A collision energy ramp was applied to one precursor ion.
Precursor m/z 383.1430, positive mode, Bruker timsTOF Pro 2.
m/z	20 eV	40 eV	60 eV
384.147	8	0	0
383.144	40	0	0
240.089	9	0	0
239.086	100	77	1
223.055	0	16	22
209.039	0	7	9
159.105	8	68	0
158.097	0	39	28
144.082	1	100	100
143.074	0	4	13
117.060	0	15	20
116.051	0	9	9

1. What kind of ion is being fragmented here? [M+H]+
2. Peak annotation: 159.105 C11H13N+, 158.097 C11H12N+, 144.082 C10H10N+, 143.074 C10H9N+
3. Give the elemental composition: C21H22N2O3S
4. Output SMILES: c1(OCCN2c3ccc(S(N)(=O)=O)cc3CC2C)cccc2ccccc12
